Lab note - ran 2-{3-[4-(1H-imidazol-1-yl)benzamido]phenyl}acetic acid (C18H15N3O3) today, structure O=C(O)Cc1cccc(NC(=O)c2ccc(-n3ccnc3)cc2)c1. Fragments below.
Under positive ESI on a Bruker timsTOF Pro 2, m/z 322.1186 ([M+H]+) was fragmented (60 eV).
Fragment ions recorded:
strong (>30%): 143.061 144.069
medium (5-30%): 89.038 90.046 116.050 117.057 221.108 248.118
CCS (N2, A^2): 174.6
